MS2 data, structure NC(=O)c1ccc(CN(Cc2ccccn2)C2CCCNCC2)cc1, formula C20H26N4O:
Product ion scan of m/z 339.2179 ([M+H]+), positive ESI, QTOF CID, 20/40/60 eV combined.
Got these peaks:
77.039 = 26 | 98.097 = 1000 | 134.061 = 26 | 149.060 = 172 | 176.119 = 66 | 242.129 = 45 | 339.218 = 41
Collision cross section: 181.5
